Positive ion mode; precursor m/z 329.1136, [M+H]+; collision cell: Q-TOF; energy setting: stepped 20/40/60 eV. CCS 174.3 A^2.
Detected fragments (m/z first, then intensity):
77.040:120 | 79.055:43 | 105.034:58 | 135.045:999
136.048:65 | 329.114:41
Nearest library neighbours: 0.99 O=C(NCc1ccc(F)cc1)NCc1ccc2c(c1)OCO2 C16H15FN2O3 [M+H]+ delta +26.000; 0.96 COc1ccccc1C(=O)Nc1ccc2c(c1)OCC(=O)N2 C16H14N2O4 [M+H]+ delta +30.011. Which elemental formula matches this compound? C17H16N2O5. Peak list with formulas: 135.045 C8H7O2+, 105.034 C7H5O+, 79.055 C6H7+, 77.040 C6H5+. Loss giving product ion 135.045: C9H10N2O3. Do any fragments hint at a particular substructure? 77.040 = phenyl. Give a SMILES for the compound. Cc1c(CC(=O)NCc2cccc3c2OCO3)cccc1[N+](=O)[O-].
